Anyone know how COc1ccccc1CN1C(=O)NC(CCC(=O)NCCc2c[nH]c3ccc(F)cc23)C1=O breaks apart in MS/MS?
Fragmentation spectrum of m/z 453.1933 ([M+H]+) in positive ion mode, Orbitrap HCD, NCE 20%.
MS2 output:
- big peaks (over 30%): 121.065
- mid-size peaks (5 to 30%): 275.103,162.071,453.194,179.098
- small peaks (up to 5%): 282.129,345.136,191.098
